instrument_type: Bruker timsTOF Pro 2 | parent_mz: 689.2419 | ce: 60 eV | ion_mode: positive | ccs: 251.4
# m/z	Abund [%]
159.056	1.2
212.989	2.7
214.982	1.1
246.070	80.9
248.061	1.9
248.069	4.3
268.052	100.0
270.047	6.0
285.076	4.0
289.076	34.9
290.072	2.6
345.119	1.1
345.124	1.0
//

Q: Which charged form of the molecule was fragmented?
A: [2M+Na]+
Q: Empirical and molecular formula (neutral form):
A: C15H19N5O2S
Q: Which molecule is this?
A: 3-ethyl-1-{2-[(4-ethyl-5-phenyl-4H-1,2,4-triazol-3-yl)sulfanyl]acetyl}urea
Q: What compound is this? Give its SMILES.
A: CCNC(=O)NC(=O)CSc1nnc(-c2ccccc2)n1CC
